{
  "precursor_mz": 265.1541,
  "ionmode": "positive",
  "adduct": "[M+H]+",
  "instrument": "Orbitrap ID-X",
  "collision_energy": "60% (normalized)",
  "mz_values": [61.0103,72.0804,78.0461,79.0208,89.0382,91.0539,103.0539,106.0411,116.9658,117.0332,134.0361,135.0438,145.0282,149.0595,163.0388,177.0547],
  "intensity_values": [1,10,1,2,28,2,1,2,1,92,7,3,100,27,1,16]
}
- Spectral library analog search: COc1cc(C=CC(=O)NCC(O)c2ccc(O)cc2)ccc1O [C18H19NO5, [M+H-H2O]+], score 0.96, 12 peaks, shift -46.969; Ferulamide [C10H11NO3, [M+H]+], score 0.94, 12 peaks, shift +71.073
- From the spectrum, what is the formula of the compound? C14H20N2O3
- Annotate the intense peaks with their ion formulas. 145.0282 C9H5O2+, 117.0332 C8H5O+, 89.0382 C7H5+
- Chemotaxonomic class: Cinnamic acids and derivatives
- Metabolite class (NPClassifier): Alkaloids > Ornithine alkaloids > Polyamines
- Canonical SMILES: COc1cc(C=CC(=O)NCCCCN)ccc1O
- State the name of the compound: Feruloylputrescine
